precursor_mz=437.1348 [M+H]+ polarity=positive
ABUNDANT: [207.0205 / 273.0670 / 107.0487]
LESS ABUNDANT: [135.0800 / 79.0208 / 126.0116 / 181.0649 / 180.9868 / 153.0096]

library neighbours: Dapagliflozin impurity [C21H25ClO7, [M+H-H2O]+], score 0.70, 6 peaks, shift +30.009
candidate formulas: C24H19ClF2N4 (+2.0 ppm), C19H24F3O6P (+2.9 ppm), C22H25ClO7 (-3.1 ppm), C13H18F6N6O4 (-4.2 ppm), C16H28F3O6PS (-4.8 ppm); 132 CHNOPSFCl formulas within 5 ppm
formula: C22H25ClO7
smiles: c1cc(Cc2cc(C34OCC(CO)(O3)C(O)C(O)C4O)ccc2Cl)ccc1OCC
name: Ertugliflozin
instrument: Orbitrap ID-X
collision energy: merged NCE 20/30/60
